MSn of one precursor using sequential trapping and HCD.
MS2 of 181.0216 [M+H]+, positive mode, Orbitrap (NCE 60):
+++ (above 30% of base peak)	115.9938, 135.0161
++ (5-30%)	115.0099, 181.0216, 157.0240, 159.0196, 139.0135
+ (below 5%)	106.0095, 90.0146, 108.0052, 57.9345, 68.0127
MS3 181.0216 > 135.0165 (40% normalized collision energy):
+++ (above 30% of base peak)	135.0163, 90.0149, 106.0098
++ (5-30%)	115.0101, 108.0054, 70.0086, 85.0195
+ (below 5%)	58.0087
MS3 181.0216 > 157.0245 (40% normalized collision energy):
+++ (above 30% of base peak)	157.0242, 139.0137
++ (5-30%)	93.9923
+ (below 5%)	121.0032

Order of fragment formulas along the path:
C5H4F3N2O2+ -(CH2O2)-> C4H2F3N2+
Which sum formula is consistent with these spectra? C5H3F3N2O2. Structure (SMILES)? O=C(O)c1nc[nH]c1C(F)(F)F.
